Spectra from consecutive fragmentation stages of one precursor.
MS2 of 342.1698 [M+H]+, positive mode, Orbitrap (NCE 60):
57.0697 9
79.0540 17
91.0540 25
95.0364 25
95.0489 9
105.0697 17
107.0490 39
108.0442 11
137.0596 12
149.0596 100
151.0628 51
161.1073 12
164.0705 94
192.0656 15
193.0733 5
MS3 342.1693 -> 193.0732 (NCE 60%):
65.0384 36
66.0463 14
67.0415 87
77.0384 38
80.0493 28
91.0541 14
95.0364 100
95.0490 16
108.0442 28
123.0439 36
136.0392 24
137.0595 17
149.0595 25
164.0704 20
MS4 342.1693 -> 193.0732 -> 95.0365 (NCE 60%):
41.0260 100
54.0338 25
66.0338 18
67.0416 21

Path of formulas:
C20H24NO4+ -(C10H13O)-> C10H11NO3+ -(C5H6O2)-> C5H5NO+
So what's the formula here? C20H23NO4. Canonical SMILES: O(CC(=O)Nc1ccc2c(c1)OCCO2)c1ccc(C(C)CC)cc1. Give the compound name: 2-(4-sec-butylphenoxy)-N-(2,3-dihydro-1,4-benzodioxin-6-yl)acetamide.
